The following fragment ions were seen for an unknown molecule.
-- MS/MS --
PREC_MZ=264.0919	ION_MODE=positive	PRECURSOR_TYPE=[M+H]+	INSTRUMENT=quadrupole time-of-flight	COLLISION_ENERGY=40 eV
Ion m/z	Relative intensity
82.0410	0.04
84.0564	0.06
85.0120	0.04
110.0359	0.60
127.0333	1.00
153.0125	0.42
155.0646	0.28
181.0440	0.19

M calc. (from [M+H]+): 264.0919 - 1.0073 = 263.0846 Da
10 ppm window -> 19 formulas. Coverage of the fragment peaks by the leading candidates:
C11H13N5OS +2.1 ppm, 100%
C8H14FN5O2S -2.3 ppm, 100%
C10H15ClFN3O2 +3.6 ppm, 99%
C9H18N3O2PS -4.2 ppm, 100%
Parsimony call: C11H13N5OS (+2.1 ppm, RDBE 8) beats C8H14FN5O2S, which covers the fragments equally but needs more heteroatom kinds.
Reading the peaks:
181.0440 C8H9N2OS+, loss of C3H5N3
155.0646 C7H11N2S+, loss of C4H3N3O
153.0125 C6H5N2OS+, loss of C5H9N3
127.0333 C5H7N2S+, loss of C6H7N3O
110.0359 C4H4N3O+, loss of C7H10N2S
84.0564 C3H6N3+, loss of C8H8N2OS
82.0410 C3H4N3+, loss of C8H10N2OS
Putative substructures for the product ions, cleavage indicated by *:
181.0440 *C(=O)Nc1nc(C2CCC2)cs1
155.0646 *Nc1nc(C2CCC2)cs1
110.0359 *C(=O)Nc1cc[nH]n1
84.0564 *Nc1cc[nH]n1
Our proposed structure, O=C(Nc1cc[nH]n1)Nc1nc(C2CCC2)cs1, matches the formula C11H13N5OS.
